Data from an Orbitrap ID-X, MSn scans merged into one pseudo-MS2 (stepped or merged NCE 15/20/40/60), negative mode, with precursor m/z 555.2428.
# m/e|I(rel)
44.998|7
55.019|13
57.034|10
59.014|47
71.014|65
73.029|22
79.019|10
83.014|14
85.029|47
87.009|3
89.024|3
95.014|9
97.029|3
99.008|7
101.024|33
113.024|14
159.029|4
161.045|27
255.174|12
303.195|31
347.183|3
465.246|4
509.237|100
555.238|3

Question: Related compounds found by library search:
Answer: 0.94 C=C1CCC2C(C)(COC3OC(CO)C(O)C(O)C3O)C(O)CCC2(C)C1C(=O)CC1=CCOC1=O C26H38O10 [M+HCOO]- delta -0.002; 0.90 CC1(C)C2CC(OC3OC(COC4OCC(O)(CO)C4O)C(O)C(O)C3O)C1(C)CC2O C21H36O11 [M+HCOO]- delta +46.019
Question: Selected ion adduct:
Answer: [M+HCOO]-
Question: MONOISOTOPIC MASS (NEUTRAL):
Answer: 510.2465
Question: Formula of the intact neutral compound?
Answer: C26H38O10
Question: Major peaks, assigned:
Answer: 509.237 C26H37O10-, 101.024 C4H5O3-, 85.029 C4H5O2-, 71.014 C3H3O2-, 59.014 C2H3O2-
Question: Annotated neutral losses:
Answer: CH2O2 (formic acid from the adduct) to 509.237
Question: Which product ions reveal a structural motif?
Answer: 113.024 = hexuronic-acid or hexose ring fragment, 59.014 = acetate or sugar cross-ring ion
Question: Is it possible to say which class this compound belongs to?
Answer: Terpene glycosides
Question: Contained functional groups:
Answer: lactone, ketone, alcohol, glycoside
Question: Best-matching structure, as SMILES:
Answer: C=C1CCC2C(C)(CO)C(OC3OC(CO)C(O)C(O)C3O)CCC2(C)C1C(=O)CC1=CCOC1=O
